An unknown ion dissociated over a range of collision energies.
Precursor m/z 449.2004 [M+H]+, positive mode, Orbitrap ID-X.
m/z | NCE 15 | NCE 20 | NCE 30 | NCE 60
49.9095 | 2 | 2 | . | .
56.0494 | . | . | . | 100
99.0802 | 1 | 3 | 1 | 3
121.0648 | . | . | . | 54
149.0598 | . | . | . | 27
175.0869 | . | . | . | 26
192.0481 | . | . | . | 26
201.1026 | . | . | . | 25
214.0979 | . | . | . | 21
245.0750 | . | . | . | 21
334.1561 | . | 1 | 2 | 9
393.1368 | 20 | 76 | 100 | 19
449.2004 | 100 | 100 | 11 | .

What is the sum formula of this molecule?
C25H28N4O2S
In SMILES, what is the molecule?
COc1ccc(-n2c(C(C)(C)C)csc2=Nc2c(C)n(C)n(-c3ccccc3)c2=O)cc1
